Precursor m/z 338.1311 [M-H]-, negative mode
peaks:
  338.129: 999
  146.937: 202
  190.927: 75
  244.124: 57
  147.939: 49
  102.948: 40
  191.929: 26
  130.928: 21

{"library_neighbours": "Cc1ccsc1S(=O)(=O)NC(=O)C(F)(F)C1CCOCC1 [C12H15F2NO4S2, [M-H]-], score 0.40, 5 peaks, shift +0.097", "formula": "C19H18FN3O2", "name": "3-[3-(4-FLUOROPHENYL)-1H-PYRAZOL-5-YL]-1-(FURAN-3-CARBONYL)PIPERIDINE", "smiles": "O=C(c1ccoc1)N1CCCC(c2cc(-c3ccc(F)cc3)n[nH]2)C1", "instrument": "Orbitrap ID-X", "collision_energy": "NCE 20"}
